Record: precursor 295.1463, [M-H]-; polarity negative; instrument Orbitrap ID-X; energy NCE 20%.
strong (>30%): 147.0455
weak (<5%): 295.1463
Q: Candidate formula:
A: C18H20N2O2
Q: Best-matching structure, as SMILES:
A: CNCc1cccc(NC(=O)C2COc3ccccc3C2)c1
Q: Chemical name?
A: N-{3-[(methylamino)methyl]phenyl}-3,4-dihydro-2H-1-benzopyran-3-carboxamide
